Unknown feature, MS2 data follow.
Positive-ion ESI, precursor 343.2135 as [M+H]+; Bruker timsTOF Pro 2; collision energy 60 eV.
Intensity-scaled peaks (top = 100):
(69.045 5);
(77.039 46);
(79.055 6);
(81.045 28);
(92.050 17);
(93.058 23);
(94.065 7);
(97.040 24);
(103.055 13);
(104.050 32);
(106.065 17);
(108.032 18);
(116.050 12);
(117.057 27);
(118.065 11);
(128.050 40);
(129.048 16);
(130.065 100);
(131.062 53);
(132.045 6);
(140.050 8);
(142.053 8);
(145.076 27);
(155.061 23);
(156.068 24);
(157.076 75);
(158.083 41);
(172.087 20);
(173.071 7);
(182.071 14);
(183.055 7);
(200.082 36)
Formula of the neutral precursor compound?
C19H26N4O2
In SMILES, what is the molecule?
c1(NC(=O)NC2CC(C)(C)OC2(C)C)cn(-c2ccccc2)nc1C
Compound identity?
3-(3-methyl-1-phenyl-1H-pyrazol-4-yl)-1-(2,2,5,5-tetramethyloxolan-3-yl)urea
